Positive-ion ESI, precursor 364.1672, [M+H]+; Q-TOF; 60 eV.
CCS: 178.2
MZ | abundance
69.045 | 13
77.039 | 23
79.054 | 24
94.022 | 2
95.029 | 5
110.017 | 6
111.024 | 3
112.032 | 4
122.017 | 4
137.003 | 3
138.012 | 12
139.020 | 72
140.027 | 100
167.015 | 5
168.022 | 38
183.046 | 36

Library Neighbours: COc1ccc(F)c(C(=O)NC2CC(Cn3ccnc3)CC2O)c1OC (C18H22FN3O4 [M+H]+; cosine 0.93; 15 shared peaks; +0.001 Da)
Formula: C18H22FN3O4
Smiles: COc1ccc(F)c(C(=O)NC2CC(Cn3cccn3)CC2O)c1OC
